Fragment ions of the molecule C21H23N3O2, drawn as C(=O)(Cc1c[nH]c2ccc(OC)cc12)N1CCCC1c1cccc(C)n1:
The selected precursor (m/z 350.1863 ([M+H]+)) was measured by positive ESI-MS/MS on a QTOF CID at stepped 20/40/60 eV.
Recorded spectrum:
70.0650 3
94.0653 25
117.0575 16
130.0654 3
131.0733 12
134.0968 16
145.0526 31
146.0968 21
160.0762 76
163.1234 60
188.0712 30
350.1874 100
CCS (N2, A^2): 176.3
